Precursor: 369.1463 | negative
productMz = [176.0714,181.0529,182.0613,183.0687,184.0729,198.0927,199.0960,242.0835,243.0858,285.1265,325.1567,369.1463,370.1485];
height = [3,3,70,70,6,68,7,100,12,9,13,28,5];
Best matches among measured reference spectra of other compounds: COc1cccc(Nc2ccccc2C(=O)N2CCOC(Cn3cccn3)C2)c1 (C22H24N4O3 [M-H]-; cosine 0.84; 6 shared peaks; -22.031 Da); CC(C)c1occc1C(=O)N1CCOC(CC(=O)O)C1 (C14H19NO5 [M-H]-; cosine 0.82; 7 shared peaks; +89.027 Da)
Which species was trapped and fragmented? [M-H]-
Formulas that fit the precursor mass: C13H28ClN4O4P (-0.3 ppm), C20H22N2O5 (+1.9 ppm), C17H24ClFN4O2 (-9.7 ppm); 88 CHNOPSFCl formulas within 10 ppm
Give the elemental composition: C20H22N2O5
Substructure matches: carboxylic acid; amide; methoxy; aniline nitrogen; benzene ring; morpholine
Common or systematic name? 2-(4-{2-[(3-methoxyphenyl)amino]benzoyl}morpholin-2-yl)acetic acid
Connectivity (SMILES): OC(=O)CC1CN(C(=O)c2ccccc2Nc2cccc(OC)c2)CCO1
MS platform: Bruker timsTOF Pro 2
Which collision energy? stepped 20/40/60 eV
Collision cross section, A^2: 186.6
